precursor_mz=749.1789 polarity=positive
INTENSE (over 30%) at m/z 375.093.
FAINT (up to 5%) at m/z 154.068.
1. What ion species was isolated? [2M+H]+
2. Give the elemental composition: C17H15FN4O3S
3. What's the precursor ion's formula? C34H31F2N8O6S2+
4. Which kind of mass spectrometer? Bruker timsTOF Pro 2
5. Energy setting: 20/40/60 eV combined
6. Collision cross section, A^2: 253.2
